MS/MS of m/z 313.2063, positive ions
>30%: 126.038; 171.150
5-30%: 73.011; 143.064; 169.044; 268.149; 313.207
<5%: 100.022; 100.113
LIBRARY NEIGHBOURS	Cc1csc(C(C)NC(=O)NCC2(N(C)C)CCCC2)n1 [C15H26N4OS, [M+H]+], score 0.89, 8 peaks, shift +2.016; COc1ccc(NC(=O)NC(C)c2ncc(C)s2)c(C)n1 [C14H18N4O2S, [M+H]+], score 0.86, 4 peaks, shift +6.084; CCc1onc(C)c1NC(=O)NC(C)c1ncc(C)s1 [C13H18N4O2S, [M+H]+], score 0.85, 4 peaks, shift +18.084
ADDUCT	[M+H]+
CANDIDATE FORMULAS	C15H28N4OS (+2.1 ppm), C10H23F3N8 (-2.4 ppm), C20H25FN2 (-3.7 ppm), C11H28N4O6 (-6.0 ppm), C19H30ClF (-9.6 ppm); 14 CHNOPSFCl formulas within 10 ppm
FORMULA	C15H28N4OS
RDBE	4
SMILES	CCC(CC)(CNC(=O)NC(C)c1nc(C)cs1)N(C)C
INSTRUMENT	Bruker timsTOF Pro 2
COLLISION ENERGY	stepped 20/40/60 eV
CCS	175.0
